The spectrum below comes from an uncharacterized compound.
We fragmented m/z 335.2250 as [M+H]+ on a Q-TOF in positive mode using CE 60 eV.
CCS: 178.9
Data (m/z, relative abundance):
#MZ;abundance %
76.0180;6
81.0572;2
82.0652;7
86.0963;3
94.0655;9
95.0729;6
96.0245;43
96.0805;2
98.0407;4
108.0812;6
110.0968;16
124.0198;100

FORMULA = C18H27FN4O
SMILES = CN1CCC(CNC(=O)c2ccncc2F)(N2CCCCC2)CC1
